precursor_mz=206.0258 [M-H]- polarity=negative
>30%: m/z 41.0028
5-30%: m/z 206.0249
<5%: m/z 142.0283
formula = C10H6FNO3
smiles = C(=O)(O)c1cc(-c2ccccc2F)no1
instrument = Orbitrap ID-X
collision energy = NCE 15%
